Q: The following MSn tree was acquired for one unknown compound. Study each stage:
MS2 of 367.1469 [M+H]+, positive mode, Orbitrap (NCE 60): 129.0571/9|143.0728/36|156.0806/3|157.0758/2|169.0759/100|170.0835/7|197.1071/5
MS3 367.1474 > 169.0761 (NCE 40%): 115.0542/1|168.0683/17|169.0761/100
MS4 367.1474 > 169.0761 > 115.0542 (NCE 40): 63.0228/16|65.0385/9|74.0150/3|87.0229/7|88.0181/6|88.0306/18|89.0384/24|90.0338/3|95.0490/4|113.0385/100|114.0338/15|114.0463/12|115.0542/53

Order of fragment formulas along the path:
C21H23N2O2S+ -(C10H14O2S)-> C11H9N2+ -(C2H2N2)-> C9H7+
Formula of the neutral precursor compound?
C21H22N2O2S
Propose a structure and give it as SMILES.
Cc1ccc(S(=O)(=O)c2cnc3ccccc3c2N2CCCC2)cc1C
